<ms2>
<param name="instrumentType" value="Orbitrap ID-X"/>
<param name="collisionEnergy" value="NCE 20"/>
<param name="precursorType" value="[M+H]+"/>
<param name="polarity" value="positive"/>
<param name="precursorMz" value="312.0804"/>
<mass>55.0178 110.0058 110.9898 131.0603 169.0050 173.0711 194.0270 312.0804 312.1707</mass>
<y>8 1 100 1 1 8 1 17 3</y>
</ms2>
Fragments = 173.0711 C10H9N2O+, 110.9898 C5H3OS+, 55.0178 C3H3O+
Formula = C16H13N3O2S
Rdbe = 12
Smiles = O=C(c1cccs1)N1CC(c2nc(-c3ccccc3)no2)C1
